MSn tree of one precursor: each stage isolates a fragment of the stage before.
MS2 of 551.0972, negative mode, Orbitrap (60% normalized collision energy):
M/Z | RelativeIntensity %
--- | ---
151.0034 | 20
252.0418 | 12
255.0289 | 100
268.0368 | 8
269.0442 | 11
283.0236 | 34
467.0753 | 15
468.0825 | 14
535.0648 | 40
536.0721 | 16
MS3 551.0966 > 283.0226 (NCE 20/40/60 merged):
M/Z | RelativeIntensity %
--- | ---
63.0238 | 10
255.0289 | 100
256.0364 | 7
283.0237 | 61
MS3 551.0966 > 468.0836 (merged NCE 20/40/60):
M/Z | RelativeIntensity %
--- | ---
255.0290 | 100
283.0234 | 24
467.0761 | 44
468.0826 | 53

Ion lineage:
C31H19O10- -(C16H12O4)-> C15H7O6-
1. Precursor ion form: [M-H]-
2. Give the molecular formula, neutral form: C31H20O10
3. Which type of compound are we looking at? Flavonoids / Biflavonoids and polyflavonoids
4. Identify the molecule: 4'-O-Methylochnaflavone
5. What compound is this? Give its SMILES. COc1ccc(-c2cc(=O)c3c(O)cc(O)cc3o2)cc1Oc1ccc(-c2cc(=O)c3c(O)cc(O)cc3o2)cc1
6. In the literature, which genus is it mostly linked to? Ochna
